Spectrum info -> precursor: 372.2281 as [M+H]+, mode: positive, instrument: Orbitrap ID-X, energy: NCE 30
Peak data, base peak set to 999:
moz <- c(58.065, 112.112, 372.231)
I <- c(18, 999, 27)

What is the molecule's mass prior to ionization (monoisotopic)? 371.2209
Formulas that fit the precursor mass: C21H29N3O3 (-0.2 ppm), C18H33ClF3NO (+1.5 ppm), C16H29F4N3O2 (+3.3 ppm), C14H26FN9O2 (+4.0 ppm); 20 CHNOPSFCl formulas within 5 ppm
Molecular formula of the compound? C21H29N3O3
Annotate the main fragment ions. 112.112 C7H14N+
Which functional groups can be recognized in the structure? amide; methoxy; tertiary amine; benzene ring; piperidine; piperazine; furan
Output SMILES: COc1cccc2cc(C(=O)N3CCN(CC4CCCCN4C)CC3)oc12
